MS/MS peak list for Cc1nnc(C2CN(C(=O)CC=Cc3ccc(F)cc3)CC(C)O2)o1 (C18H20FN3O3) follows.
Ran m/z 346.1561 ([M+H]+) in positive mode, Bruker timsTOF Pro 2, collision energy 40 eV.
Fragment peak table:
idx,m/e,height,Ion
1,72.0816,60,C4H10N+
2,85.0407,91,C3H5N2O+
3,100.0762,430,C5H10NO+
4,109.0454,69,C7H6F+
5,115.0545,197,C9H7+
6,133.0457,92,C9H6F+
7,135.0610,999,C9H8F+
8,184.1086,277,C8H14N3O2+
CCS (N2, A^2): 181.1
